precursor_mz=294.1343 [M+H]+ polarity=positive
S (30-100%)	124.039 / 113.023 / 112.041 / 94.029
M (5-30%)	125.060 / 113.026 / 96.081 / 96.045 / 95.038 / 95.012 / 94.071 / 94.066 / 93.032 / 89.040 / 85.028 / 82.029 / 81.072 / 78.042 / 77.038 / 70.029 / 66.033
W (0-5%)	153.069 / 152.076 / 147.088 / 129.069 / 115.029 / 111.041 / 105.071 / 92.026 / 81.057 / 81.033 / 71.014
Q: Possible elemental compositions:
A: C15H19NO5 (+2.4 ppm), C13H21F2NO2S (+3.1 ppm), C10H20ClN5O3 (+5.3 ppm), C13H16FN5O2 (-6.1 ppm), C16H20FNOS (+7.0 ppm); 23 CHNOPSFCl formulas within 10 ppm
Q: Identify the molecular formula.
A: C15H19NO5
Q: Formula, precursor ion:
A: C15H20NO5+
Q: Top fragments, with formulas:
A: 124.039 C6H6NO2+, 113.023 C5H5O3+, 95.012 C5H3O2+, 94.029 C5H4NO+, 85.028 C4H5O2+
Q: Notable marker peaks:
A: 77.038 = phenyl
Q: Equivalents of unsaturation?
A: 7
Q: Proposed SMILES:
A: COc1cccc(OC(C)CNC(=O)C2CC2C(=O)O)c1
Q: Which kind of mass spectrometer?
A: Bruker timsTOF Pro 2
Q: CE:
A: 60 eV
Q: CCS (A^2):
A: 169.4
